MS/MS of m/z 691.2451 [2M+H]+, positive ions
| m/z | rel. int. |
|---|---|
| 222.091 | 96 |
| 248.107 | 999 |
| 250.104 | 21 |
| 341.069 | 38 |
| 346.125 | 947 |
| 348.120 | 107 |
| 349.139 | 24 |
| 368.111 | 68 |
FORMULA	C14H23N3O3S2
FRAGMENTS	346.125 C14H24N3O3S2+
SMILES	Cc1ccc(C(C)NC(=O)NC2CCCN(S(C)(=O)=O)C2)s1
INSTRUMENT	Bruker timsTOF Pro 2
COLLISION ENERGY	20 eV
CCS	251.4
